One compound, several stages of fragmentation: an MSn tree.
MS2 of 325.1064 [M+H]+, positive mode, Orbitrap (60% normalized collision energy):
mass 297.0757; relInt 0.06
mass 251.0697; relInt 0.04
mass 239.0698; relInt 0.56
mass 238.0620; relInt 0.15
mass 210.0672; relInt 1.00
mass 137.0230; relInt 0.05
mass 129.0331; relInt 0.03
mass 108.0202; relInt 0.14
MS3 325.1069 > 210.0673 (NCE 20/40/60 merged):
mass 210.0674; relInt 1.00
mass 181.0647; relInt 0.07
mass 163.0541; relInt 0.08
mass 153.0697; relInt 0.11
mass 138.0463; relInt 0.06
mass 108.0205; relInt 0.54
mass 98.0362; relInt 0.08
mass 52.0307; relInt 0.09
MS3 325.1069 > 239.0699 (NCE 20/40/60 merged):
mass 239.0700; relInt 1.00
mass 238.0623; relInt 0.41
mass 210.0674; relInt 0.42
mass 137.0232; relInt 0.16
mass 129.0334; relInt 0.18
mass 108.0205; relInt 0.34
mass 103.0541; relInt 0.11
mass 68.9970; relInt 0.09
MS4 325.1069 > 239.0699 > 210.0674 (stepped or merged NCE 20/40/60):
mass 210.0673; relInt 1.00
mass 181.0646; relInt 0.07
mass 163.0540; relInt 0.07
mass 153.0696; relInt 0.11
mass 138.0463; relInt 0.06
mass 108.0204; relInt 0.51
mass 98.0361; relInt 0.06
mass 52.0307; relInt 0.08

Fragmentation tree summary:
C19H17O5+ -(C5H7O3)-> C14H10O2+
C19H17O5+ -(C4H6O2)-> C15H11O3+ -(CHO)-> C14H10O2+
Formula: C19H16O5
Class: Flavonoids / Flavones
Smiles: CCOC(=O)COc1ccc2c(=O)cc(-c3ccccc3)oc2c1
Name: Efloxate
